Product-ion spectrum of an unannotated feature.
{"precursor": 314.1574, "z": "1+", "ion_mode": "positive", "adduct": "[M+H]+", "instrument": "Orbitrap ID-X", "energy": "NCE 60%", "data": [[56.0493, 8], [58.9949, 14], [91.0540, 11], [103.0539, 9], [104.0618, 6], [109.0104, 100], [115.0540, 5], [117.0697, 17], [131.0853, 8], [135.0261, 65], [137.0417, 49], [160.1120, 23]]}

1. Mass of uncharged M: 313.1500
2. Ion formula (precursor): C19H24NOS+
3. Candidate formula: C19H23NOS
4. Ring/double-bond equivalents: 9
5. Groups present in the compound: tertiary amine; thioether; benzene ring
6. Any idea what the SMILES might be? c1ccc(SCCOCCN2CCc3ccccc3C2)cc1
